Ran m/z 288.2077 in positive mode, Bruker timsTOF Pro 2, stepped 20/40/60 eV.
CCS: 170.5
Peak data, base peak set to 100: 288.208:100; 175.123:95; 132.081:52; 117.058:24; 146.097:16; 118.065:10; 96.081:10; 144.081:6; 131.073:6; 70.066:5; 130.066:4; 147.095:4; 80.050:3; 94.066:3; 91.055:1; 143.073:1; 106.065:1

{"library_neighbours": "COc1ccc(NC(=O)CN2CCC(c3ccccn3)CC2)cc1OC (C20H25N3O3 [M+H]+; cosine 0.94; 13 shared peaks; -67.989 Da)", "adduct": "[M+H]+", "candidate_formulas": "C17H25N3O (+2.3 ppm), C15H30NO2P (-3.5 ppm), C7H23F2N9O (+3.7 ppm), C16H30ClNO (-4.1 ppm), C12H25F4N3 (+6.8 ppm); 8 CHNOPSFCl formulas within 10 ppm", "formula": "C17H25N3O", "precursor_ion": "C17H26N3O+", "smiles": "O=C(CN1CCC(c2ccccn2)CC1)N1CCCCC1", "name": "1-(piperidin-1-yl)-2-[4-(pyridin-2-yl)piperidin-1-yl]ethan-1-one"}
